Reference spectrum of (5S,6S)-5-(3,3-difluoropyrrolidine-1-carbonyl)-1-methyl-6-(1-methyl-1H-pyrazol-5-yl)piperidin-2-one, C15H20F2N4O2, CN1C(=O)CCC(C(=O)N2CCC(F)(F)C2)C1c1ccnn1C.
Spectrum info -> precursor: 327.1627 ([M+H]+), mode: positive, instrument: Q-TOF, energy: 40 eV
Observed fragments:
- 83.061,28%
- 84.045,12%
- 114.036,11%
- 121.077,6%
- 124.087,6%
- 133.077,9%
- 134.042,100%
- 137.071,8%
- 138.056,16%
- 147.056,75%
- 161.072,26%
- 178.098,6%
- 189.067,30%
- 192.112,8%
- 220.109,7%
- 245.110,9%
CCS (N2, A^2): 174.9
